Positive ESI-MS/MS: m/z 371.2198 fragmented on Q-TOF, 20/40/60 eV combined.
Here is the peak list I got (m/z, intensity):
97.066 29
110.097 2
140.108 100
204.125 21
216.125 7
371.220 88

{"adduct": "[M+H]+", "formula": "C19H26N6O2", "groups": "amide; tertiary amine; pyrrolidine; pyrazole; pyrimidine", "name": "N-[1-(4,6-dimethylpyrimidin-2-yl)-3-methyl-1H-pyrazol-5-yl]-2-{2-oxa-7-azaspiro[4.4]nonan-7-yl}acetamide", "smiles": "c1(-n2nc(C)cc2NC(=O)CN2CCC3(CCOC3)C2)nc(C)cc(C)n1"}
